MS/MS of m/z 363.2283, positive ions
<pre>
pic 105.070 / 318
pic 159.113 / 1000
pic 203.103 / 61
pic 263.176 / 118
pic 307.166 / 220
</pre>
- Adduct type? [M+H]+
- Based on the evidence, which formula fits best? C20H30N2O4
- Assign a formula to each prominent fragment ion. 307.166 C16H23N2O4+; 263.176 C15H23N2O2+; 203.103 C8H15N2O4+; 159.113 C7H15N2O2+; 105.070 C8H9+
- What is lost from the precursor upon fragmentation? C4H8 (butene) to 307.166, C5H8O2 (a Boc group, as isobutene + CO2) to 263.176
- Can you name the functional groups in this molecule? ester; secondary amine; carbamate; benzene ring; pyrrolidine
- Suggested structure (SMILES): c1cccc(C(C)NC2CN(C(=O)OC(C)(C)C)CC2C(=O)OCC)c1
- MS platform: Orbitrap ID-X
- CE: NCE 15%
